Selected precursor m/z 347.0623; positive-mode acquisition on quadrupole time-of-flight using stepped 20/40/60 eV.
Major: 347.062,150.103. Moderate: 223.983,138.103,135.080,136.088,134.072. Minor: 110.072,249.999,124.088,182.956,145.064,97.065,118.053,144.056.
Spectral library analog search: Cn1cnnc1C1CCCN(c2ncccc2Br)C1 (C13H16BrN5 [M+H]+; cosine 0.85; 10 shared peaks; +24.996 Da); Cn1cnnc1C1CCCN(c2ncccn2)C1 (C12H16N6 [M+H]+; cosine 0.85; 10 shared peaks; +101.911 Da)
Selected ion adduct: [M+H]+
Uncharged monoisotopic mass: 346.0542
Neutral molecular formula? C14H15BrN6
Elucidated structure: C1CC(c2nncn2C)CN(c2ncc(Br)cc2C#N)C1
